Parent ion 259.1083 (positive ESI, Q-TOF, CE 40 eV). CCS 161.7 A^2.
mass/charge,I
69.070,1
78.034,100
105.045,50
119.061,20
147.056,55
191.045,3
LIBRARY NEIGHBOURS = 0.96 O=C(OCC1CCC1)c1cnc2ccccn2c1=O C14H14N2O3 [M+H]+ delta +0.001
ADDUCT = [M+H]+
NEUTRAL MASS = 258.1004
CANDIDATE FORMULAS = C7H14N8OS (-0.4 ppm), C6H16ClFN6O2 (+1.1 ppm), C14H14N2O3 (+2.3 ppm), C14H14F4 (-8.3 ppm), C9H20F2N2S2 (-10.0 ppm); 25 CHNOPSFCl formulas within 10 ppm
FORMULA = C14H14N2O3
PRECURSOR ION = C14H15N2O3+
FRAGMENTS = 147.056 C8H7N2O+, 119.061 C7H7N2+
SMILES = C=C(C)CCOC(=O)c1cnc2ccccn2c1=O
